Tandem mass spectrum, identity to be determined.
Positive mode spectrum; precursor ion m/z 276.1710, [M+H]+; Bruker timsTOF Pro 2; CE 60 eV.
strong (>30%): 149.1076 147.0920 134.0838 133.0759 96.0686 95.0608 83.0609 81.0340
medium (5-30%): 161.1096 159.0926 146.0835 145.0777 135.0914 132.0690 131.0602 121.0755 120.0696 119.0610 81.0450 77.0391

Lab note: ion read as [M+H]+, so M = 276.1710 - 1.0073 = 275.1637 Da.
Accurate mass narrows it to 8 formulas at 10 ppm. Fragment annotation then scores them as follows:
C8H21N9S -1.2 ppm, 53%
C15H21N3O2 +1.3 ppm, 100%
C8H18FN9O +6.9 ppm, 81%
Fragment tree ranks C15H21N3O2 first (+1.3 ppm, RDBE 7).
Going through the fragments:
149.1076 C9H13N2+, loss of C6H9NO2
147.0920 C9H11N2+, loss of C6H11NO2
133.0759 C8H9N2+, loss of C7H13NO2
95.0608 C5H7N2+, loss of C10H15NO2
83.0609 C4H7N2+, loss of C11H15NO2
Substructure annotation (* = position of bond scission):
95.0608 *C(*)c1nccn1C
83.0609 *c1nccn1C
The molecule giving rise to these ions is Cn1ccnc1C(NCc1ccco1)C1CCOCC1 (C15H21N3O2).
